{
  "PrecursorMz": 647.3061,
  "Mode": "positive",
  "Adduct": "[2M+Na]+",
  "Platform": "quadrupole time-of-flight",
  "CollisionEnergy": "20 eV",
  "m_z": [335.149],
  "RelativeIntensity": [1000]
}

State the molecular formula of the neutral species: C17H20N4O2.
